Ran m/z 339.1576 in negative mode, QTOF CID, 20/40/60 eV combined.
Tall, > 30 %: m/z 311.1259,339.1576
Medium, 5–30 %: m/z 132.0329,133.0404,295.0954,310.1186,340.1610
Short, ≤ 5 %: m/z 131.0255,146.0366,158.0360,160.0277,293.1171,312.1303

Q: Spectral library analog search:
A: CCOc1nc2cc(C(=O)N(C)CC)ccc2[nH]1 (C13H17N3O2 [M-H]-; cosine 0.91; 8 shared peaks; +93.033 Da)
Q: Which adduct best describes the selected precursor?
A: [M-H]-
Q: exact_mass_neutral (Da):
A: 340.1648
Q: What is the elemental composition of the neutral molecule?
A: C17H20N6O2
Q: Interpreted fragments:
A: 311.1259 C15H15N6O2-; 310.1186 C15H14N6O2-; 295.0954 C14H11N6O2-; 133.0404 C7H5N2O-; 131.0255 C7H3N2O-
Q: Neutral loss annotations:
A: C2H4 (ethylene) to 311.1259
Q: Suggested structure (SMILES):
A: c1c(C(=O)NCc2ccnc(N(C)C)n2)ccc2[nH]c(OCC)nc12
Q: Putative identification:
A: N-{[2-(dimethylamino)pyrimidin-4-yl]methyl}-2-ethoxy-1H-1,3-benzodiazole-5-carboxamide
